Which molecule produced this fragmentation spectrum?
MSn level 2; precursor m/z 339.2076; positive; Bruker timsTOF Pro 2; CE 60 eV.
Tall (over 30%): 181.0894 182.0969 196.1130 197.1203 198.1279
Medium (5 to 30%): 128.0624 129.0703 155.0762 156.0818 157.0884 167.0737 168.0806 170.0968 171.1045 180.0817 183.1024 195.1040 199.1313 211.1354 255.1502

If [M+H]+ is correct, the neutral compound is 339.2076 - 1.0073 = 338.2003 Da.
Exam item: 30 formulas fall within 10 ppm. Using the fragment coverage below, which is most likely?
C21H26N2O2 +2.6 ppm, 95%
C13H30N4O4S +4.6 ppm, 70%
C14H23FN8O +7.2 ppm, 66%
Consensus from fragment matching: C21H26N2O2 (+2.6 ppm error, RDBE 10).
Breaking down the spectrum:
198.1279 C14H16N+, loss of C7H11NO2
197.1203 C14H15N+, loss of C7H12NO2
196.1130 C14H14N+, loss of C7H13NO2
182.0969 C13H12N+, loss of C8H15NO2
181.0894 C13H11N+, loss of C8H16NO2
Fragments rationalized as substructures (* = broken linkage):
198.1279 *c1cc(C2CC2)nc2c(C)cc(C)cc12
197.1203 *c1cc(C2CC2)nc2c(C)cc(C)cc12
196.1130 *c1cc(C2CC2)nc2c(C)cc(C)cc12
These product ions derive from Cc1cc(C)c2nc(C3CC3)cc(C(=O)N(C)CC3CCCO3)c2c1, molecular formula C21H26N2O2.
